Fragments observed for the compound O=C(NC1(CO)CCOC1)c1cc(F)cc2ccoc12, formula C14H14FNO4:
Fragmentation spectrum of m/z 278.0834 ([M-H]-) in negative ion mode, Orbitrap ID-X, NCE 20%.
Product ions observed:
- + below 5%: 218.062, 258.077
- ++ 5-30%: 41.998, 135.025, 248.072
- +++ above 30% of base peak: 142.051, 278.083
